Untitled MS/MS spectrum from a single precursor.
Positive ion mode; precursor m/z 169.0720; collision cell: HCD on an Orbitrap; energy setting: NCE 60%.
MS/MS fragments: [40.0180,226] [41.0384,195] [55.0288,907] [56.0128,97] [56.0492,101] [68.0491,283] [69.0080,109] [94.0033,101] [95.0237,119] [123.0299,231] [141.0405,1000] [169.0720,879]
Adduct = [M+H]+
Formula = C6H8N4O2
Smiles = O=C(O)C1=NC2=NCCCN2N1
